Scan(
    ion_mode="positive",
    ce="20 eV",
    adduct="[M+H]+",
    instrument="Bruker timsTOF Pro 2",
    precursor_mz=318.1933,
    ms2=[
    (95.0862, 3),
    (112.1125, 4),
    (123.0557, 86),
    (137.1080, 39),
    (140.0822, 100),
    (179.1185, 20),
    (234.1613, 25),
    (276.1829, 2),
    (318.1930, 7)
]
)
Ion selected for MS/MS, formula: C16H24N5O2+. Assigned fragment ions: 140.0822 C6H10N3O+, 137.1080 C8H13N2+, 123.0557 C6H7N2O+. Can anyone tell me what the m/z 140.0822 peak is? C6H10N3O+. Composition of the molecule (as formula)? C16H23N5O2. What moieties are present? amide; pyrazole. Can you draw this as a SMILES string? n1[nH]c(C)c(C)c1C(=O)NC1(c2noc(C)n2)CCCCCC1. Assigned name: 4,5-dimethyl-N-[1-(5-methyl-1,2,4-oxadiazol-3-yl)cycloheptyl]-1H-pyrazole-3-carboxamide.
